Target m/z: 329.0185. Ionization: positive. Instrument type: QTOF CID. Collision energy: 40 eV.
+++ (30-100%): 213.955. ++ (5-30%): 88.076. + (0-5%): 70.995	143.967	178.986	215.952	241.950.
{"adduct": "[M+H]+", "neutral_mass": "328.0107", "precursor_ion": "C13H14ClN2O2S2+", "fragments": "241.950 C9H5ClNOS2+; 213.955 C8H5ClNS2+; 88.076 C4H10NO+", "formula": "C13H13ClN2O2S2", "rdbe": "8", "smiles": "O=C(Cc1csc(-c2ccc(Cl)s2)n1)N1CCOCC1"}
